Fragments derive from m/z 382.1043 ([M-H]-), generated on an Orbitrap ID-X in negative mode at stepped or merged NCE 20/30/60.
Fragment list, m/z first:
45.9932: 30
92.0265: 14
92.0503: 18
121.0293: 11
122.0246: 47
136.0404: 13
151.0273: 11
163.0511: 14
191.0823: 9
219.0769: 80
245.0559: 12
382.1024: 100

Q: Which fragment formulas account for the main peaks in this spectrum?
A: 219.0769 C11H11N2O3-; 122.0246 C6H4NO2-; 45.9932 NO2-
Q: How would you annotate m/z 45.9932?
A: NO2-
Q: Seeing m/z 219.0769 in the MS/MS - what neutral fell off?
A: C8H5NO3
Q: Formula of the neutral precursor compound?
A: C19H17N3O6
Q: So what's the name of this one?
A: 2-[[1-(4-nitrobenzoyl)pyrrolidine-2-carbonyl]amino]benzoic acid
Q: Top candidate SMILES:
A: O=C(O)c1ccccc1NC(=O)C1CCCN1C(=O)c1ccc([N+](=O)[O-])cc1
